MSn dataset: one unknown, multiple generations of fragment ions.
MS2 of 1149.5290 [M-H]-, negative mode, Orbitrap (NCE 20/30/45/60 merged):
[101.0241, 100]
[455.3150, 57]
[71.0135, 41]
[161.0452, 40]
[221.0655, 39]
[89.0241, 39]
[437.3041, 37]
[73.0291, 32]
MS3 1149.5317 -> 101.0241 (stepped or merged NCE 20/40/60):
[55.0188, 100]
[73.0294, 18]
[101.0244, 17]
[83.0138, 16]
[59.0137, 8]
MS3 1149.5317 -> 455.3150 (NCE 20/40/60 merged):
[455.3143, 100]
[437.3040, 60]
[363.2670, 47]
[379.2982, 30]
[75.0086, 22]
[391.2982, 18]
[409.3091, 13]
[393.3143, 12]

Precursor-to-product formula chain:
C54H85O26- -(C50H80O23)-> C4H5O3-
C54H85O26- -(C25H42O22)-> C29H43O4-
FORMULA	C54H86O26
SMILES	CC1OC(OC2C(CO)OC(OCC3OC(OC(=O)C45CCC6(C)C(=CCC7C8(C)CC(O)C(O)C(C)(C(=O)O)C8CCC76C)C4CC(C)(C)CC5O)C(OC4OC(CO)C(O)C(O)C4O)C(O)C3O)C(O)C2O)C(O)C(O)C1O
